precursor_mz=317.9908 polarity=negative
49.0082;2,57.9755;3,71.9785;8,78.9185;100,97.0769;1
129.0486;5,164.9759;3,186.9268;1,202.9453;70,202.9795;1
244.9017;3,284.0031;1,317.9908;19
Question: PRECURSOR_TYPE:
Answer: [M-H]-
Question: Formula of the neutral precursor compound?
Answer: C10H14BrN3O2S
Question: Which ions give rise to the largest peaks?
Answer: 244.9017 C6H2BrN2O2S-, 202.9453 C5H4BrN2O2-, 129.0486 C5H9N2S-, 78.9185 Br-, 71.9785 CN2S-
Question: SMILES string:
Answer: CC(C)CNC(=S)NNC(=O)c1ccc(Br)o1
Question: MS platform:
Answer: Orbitrap ID-X, MSn scans merged into one pseudo-MS2
Question: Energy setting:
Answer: merged NCE 20/30/40/60
